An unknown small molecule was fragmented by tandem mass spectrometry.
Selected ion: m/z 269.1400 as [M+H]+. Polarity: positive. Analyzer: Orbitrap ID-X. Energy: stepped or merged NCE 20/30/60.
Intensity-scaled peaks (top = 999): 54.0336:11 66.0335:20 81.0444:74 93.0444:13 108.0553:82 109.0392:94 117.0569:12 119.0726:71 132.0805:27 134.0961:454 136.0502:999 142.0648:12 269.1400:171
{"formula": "C15H16N4O", "smiles": "Cc1ccc2c(c1)CCN2C(=O)Nc1cnc(C)nc1"}
